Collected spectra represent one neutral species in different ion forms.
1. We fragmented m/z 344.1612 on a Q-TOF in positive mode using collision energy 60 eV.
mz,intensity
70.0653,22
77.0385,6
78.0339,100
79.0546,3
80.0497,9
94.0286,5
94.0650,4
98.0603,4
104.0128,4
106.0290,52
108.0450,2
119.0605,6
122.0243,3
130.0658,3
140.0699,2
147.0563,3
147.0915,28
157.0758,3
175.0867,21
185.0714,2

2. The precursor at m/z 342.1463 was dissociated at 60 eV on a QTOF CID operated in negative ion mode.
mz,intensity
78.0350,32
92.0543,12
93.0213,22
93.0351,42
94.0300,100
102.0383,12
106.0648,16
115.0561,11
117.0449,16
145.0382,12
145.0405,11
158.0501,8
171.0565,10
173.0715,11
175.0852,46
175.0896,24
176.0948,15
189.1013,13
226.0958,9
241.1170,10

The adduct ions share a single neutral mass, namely 343.1539 from 344.1612 as [M+H]+; 343.1536 from 342.1463 as [M-H]-.
Formula: C18H21N3O4
Fragments: from the [M+H]+ precursor, 175.0867 C10H11N2O+; 147.0915 C9H11N2+; 106.0290 C6H4NO+; 78.0339 C5H4N+; 70.0653 C4H8N+
Smiles: O=C(c1cccc(C(=O)N2CCCC2)n1)N1CCC2C(C1)C2C(=O)O
